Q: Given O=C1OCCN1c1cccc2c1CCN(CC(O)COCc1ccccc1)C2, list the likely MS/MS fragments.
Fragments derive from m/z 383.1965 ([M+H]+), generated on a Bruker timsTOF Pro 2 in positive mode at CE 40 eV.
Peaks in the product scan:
| m/z | rel. int. |
|---|---|
| 91.055 | 100 |
| 130.066 | 4 |
| 156.082 | 2 |
| 158.097 | 7 |
| 190.087 | 2 |
| 202.087 | 17 |
| 215.083 | 5 |
| 216.091 | 5 |
| 217.098 | 10 |
| 229.097 | 7 |
| 231.113 | 59 |
| 243.113 | 5 |
| 257.129 | 3 |
| 261.124 | 11 |
| 273.124 | 2 |
| 275.139 | 10 |
| 289.119 | 2 |
| 291.135 | 74 |
| 383.196 | 4 |
